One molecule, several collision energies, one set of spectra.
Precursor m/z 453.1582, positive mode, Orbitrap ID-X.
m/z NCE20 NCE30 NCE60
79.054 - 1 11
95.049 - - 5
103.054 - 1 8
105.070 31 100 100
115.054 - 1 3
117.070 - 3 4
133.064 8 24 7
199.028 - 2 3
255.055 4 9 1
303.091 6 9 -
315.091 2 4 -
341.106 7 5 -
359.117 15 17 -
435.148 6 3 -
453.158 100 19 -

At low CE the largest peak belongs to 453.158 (C23H25N4O4S+); by high CE, 105.070 (C8H9+) is largest.
Precursor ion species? [M+H]+. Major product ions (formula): 359.117 C17H19N4O3S+, 133.064 C9H9O+, 105.070 C8H9+, 79.054 C6H7+. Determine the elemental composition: C23H24N4O4S. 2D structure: Cn1c(=O)[nH]c(=O)c2c1nc(SCCc1ccccc1)n2CC(O)COc1ccccc1. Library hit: 7-(2-hydroxy-3-phenoxypropyl)-3-methyl-8-[(2-phenylethyl)sulfanyl]-3,7-dihydro-1H-purine-2,6-dione.
